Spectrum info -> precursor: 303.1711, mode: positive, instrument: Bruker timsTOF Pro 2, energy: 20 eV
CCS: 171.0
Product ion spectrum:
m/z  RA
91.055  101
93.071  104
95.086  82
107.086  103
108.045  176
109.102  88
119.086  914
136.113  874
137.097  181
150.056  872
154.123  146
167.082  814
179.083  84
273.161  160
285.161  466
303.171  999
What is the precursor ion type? [M+H]+. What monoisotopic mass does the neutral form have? 302.1630. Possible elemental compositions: C12H25F3N2OS (-0.5 ppm), C17H22N2O3 (+2.6 ppm), C13H26F3O2P (+5.2 ppm), C11H23N6O2P (+6.0 ppm); 21 CHNOPSFCl formulas within 10 ppm. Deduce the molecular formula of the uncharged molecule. C17H22N2O3. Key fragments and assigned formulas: 285.161 C17H21N2O2+; 167.082 C8H11N2O2+; 150.056 C8H8NO2+; 136.113 C9H14N+; 119.086 C9H11+. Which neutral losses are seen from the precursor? H2O (water) to 285.161. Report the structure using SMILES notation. O=C(CCc1ccc(=O)[nH]c1)NCC12CC1COC21CCC1.
